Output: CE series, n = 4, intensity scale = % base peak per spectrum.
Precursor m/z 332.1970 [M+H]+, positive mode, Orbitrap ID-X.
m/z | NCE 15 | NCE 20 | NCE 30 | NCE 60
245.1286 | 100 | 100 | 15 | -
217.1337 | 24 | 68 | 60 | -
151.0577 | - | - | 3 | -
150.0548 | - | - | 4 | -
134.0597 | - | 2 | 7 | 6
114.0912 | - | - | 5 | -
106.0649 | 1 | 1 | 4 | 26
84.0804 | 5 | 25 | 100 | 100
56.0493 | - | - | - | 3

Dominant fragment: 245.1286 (C14H17N2O2+) at low energy, 84.0804 (C5H10N+) at high energy.
Which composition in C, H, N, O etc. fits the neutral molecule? C18H25N3O3. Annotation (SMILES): CC(C(=O)N1CCCCC1C(=O)N1CCOCC1)c1cccnc1.
